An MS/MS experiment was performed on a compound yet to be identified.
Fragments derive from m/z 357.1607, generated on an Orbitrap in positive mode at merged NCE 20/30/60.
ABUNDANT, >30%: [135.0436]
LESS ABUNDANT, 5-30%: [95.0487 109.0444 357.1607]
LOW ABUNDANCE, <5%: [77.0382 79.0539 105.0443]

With [M+H]+ as the ion type, we get M = 357.1607 - 1.0073 = 356.1534.
Mass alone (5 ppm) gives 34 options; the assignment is C20H21FN2O3, error -0.6 ppm, RDBE 11.
Here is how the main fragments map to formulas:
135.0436 C8H7O2+, loss of C12H15FN2O; methylenedioxybenzyl or methoxybenzoyl
109.0444 C7H6F+, loss of C13H16N2O3; fluorobenzyl
95.0487 C6H7O+, loss of C14H15FN2O2
79.0539 C6H7+, loss of C14H15FN2O3
Product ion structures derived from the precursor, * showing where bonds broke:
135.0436 *C(=O)c1ccccc1OC
109.0444 *Cc1ccc(F)cc1
95.0487 *Oc1ccccc1*
Spectrum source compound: c1(OC)ccccc1C(=O)NCC1CC(=O)N(Cc2ccc(F)cc2)C1, C20H21FN2O3.
